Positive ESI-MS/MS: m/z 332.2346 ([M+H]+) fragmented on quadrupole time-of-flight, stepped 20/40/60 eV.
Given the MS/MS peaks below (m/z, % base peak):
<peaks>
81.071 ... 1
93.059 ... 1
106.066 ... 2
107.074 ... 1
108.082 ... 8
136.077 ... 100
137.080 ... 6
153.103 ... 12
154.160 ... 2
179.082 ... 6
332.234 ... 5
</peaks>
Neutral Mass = 331.2260
Precursor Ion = C19H30N3O2+
Formula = C19H29N3O2
Rdbe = 7
Smiles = Cc1ccc(CNC(=O)NC2CCCCC23CCCC3)c(=O)n1C
